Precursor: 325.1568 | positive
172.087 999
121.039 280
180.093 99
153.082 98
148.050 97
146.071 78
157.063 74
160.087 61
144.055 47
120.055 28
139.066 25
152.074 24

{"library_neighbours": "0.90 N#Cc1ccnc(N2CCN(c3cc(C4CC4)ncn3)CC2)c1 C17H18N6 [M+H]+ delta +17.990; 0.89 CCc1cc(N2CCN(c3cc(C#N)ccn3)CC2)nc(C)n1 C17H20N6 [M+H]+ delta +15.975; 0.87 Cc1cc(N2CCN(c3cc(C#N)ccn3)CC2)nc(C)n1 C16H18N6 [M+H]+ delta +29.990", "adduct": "[M+H]+", "candidate_formulas": "C17H17FN6 (-1.1 ppm), C14H26FO5P (-2.1 ppm), C14H23F3N2OS (+3.7 ppm); 20 CHNOPSFCl formulas within 5 ppm", "formula": "C17H17FN6", "precursor_ion": "C17H18FN6+", "fragments": "180.093 C9H11FN3+; 172.087 C10H10N3+; 146.071 C8H8N3+", "rdbe": "12", "name": "6-[4-(6-Cyclopropyl-5-fluoropyrimidin-4-yl)piperazin-1-yl]pyridine-2-carbonitrile", "smiles": "N#Cc1cccc(N2CCN(c3ncnc(C4CC4)c3F)CC2)n1", "instrument": "Orbitrap ID-X", "collision_energy": "60% (normalized)"}
